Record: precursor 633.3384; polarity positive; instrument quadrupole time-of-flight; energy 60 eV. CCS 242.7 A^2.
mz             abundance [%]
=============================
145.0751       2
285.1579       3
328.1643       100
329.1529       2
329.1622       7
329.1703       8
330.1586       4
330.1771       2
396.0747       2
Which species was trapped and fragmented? [2M+Na]+
Best-matching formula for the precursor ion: C32H46N6NaO6+
Deduce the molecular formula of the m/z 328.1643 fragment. C16H23N3NaO3+
Give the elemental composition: C16H23N3O3
Which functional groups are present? amide, piperidine, pyrimidine
What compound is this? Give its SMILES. C=CCC1N(C(=O)Cn2ccc(=O)[nH]c2=O)CCCC1(C)C
